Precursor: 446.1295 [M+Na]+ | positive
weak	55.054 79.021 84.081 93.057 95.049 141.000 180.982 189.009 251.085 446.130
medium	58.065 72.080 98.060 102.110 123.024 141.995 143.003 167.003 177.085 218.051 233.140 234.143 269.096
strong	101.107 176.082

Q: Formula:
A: C23H22FN3O2S
Q: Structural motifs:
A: amide; benzene ring; thiazole; aryl fluoride
Q: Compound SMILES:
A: C1CN(C(=O)c2ccc(F)cc2)CCN(C(=O)c2csc(Cc3ccccc3)n2)C1
Q: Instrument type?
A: Orbitrap ID-X
Q: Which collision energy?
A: NCE 20/45/60 merged
